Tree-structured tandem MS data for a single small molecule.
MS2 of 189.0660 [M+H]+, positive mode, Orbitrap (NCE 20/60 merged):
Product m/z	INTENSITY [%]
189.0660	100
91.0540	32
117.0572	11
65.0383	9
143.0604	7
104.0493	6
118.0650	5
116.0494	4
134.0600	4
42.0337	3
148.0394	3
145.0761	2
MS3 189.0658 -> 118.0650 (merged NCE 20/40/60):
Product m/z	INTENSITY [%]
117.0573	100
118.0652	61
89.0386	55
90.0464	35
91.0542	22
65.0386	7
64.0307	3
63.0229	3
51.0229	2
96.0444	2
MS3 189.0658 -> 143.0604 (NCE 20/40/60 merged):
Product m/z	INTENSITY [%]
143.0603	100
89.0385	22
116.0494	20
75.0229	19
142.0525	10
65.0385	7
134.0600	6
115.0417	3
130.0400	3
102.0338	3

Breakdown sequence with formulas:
C10H9N2O2+ -(CH2O2)-> C9H7N2+
From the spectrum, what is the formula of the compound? C10H8N2O2
Title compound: 3-(1H-imidazol-1-yl)benzoic acid
Propose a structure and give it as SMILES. O=C(O)c1cccc(-n2ccnc2)c1
